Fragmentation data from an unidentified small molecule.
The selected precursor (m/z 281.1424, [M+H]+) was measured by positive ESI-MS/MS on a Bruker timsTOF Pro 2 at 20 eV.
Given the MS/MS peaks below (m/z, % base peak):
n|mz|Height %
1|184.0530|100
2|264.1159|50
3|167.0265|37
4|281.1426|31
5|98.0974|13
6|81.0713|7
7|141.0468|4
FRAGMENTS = 264.1159 C15H19ClNO+; 184.0530 C9H11ClNO+; 167.0265 C9H8ClO+; 98.0974 C6H12N+; 81.0713 C6H9+
NEUTRAL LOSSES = H3N (ammonia) to 264.1159
FORMULA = C15H21ClN2O
GROUPS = amide, primary amine, benzene ring, aryl chloride
SMILES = Cc1cc(Cl)c(C(=O)NC2CCC(CN)C2)cc1C
NAME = N-[3-(aminomethyl)cyclopentyl]-2-chloro-4,5-dimethylbenzamide
